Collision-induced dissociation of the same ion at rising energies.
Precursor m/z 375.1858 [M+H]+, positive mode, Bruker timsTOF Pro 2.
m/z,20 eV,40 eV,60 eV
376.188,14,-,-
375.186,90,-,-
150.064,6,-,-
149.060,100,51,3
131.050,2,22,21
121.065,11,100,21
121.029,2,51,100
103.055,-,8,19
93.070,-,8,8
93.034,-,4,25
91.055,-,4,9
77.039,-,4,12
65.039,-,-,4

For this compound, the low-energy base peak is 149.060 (C9H9O2+) and the high-energy base peak is 121.029 (C7H5O2+).
- Fragment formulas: 149.060 C9H9O2+; 131.050 C9H7O+; 121.065 C8H9O+; 121.029 C7H5O2+; 103.055 C8H7+; 93.034 C6H5O+; 77.039 C6H5+
- What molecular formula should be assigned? C19H26N4O2S
- Annotated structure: CCOc1ccccc1C(=O)N1CCN(c2nnc(C(C)(C)C)s2)CC1
